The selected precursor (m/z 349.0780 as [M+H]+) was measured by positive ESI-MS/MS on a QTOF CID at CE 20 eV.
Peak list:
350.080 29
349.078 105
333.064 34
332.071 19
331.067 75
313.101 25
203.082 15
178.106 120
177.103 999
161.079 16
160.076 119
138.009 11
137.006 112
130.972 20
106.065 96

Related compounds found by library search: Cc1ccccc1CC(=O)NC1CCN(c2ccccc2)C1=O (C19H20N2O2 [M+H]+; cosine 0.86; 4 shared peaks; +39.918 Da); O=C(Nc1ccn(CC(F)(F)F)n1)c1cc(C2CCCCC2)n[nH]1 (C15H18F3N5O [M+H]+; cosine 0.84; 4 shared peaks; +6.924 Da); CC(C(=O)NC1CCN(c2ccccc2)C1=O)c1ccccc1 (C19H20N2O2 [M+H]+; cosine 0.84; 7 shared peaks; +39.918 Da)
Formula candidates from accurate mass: C14H12N4O7 (+0.4 ppm), C17H17ClN2O2S (+2.3 ppm), C12H23ClFO4PS (-5.7 ppm), C12H15ClF2N6S (-8.1 ppm); 115 CHNOPSFCl formulas within 10 ppm
Composition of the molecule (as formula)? C17H17ClN2O2S
Note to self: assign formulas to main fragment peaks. 177.103 C10H13N2O+, 160.076 C10H10NO+, 137.006 C7H5OS+
Functional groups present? amide; lactam; benzene ring; thiophene; aryl chloride
Putative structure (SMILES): O=C(CCc1ccc(Cl)s1)NC1CCN(c2ccccc2)C1=O
